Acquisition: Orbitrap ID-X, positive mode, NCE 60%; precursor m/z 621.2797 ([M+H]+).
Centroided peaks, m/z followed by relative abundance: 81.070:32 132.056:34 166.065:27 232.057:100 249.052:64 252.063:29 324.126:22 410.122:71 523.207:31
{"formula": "C33H35F3N6O3", "name": "IRAK inhibitor 4", "smiles": "C1CC(n2c(Nc3n[nH]c4ccc(-c5ccccc5OC(F)(F)F)cc34)nc3cc(C(=O)NCCC(C)C)ccc32)CCC1O"}
